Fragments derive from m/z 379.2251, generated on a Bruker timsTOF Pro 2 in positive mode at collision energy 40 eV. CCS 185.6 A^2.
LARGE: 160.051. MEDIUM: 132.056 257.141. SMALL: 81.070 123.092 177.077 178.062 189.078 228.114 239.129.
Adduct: [M+H]+
Neutral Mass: 378.2168
Precursor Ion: C21H27N6O+
Fragments: 257.141 C14H17N4O+; 160.051 C8H6N3O+; 132.056 C7H6N3+
Formula: C21H26N6O
Rdbe: 12
Groups: amide, tertiary amine, pyridine, imidazole
Smiles: CN(Cc1ccccn1)C1CCCN(C(=O)c2ccnc3c2ncn3C)CC1
